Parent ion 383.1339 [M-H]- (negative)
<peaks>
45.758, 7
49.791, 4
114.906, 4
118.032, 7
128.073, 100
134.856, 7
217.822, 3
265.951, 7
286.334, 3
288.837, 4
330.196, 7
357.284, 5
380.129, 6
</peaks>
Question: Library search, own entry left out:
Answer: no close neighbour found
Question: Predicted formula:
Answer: C17H19F3N4O3
Question: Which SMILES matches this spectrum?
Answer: COCc1nc2n(n1)CC(NC(=O)c1cccc(OCC(F)(F)F)c1)CC2
Question: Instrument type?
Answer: Bruker timsTOF Pro 2
Question: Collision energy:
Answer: 60 eV
Question: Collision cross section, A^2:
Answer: 202.5
